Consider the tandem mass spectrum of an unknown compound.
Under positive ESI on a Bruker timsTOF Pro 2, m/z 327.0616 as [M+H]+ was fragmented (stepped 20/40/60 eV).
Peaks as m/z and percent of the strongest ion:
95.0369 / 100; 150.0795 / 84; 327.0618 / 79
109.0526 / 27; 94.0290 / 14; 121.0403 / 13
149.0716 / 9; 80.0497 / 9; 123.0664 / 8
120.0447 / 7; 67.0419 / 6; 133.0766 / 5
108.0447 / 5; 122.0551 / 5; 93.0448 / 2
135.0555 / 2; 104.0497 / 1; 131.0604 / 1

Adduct [M+H]+ -> M = 327.0616 - 1.0073 = 326.0543 Da
A 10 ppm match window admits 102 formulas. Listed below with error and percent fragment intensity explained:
C8H12ClFN6O5 +0.5 ppm, 100%
C9H16ClN4O5P -1.1 ppm, 100%
C14H12F2N2O3S +2.0 ppm, 100%
C10H11FN8S2 +3.4 ppm, 100%
Tie-break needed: C14H12F2N2O3S = C10H11FN8S2 on fragment coverage. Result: C14H12F2N2O3S (+2.0 ppm, RDBE 9).
Observed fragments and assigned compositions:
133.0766 C8H9N2+, loss of C6H4F2O3S
120.0447 C7H6NO+, loss of C7H7F2NO2S
109.0526 C6H7NO+, loss of C8H6F2NO2S
108.0447 C6H6NO+, loss of C8H7F2NO2S
95.0369 C5H5NO+, loss of C9H8F2NO2S
94.0290 C5H4NO+, loss of C9H9F2NO2S
80.0497 C5H6N+, loss of C9H7F2NO3S
67.0419 C4H5N+, loss of C10H8F2NO3S
Observed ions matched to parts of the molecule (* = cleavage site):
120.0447 *c1cccnc1OC(*)C
95.0369 *Oc1ncccc1*
94.0290 *Oc1ncccc1*
80.0497 *c1cccnc1*
Spectrum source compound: CC1CN(S(=O)(=O)c2ccc(F)cc2F)c2cccnc2O1, C14H12F2N2O3S.
